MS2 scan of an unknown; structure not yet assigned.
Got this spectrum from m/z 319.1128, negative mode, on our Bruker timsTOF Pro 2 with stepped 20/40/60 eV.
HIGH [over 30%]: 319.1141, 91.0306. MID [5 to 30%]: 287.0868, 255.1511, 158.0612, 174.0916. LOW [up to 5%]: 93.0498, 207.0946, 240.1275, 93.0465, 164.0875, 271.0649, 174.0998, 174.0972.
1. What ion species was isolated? [M-H]-
2. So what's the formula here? C16H20N2O3S
3. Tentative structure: COc1ccc(C(C)(C)C)cc1S(=O)(=O)Nc1ccccn1
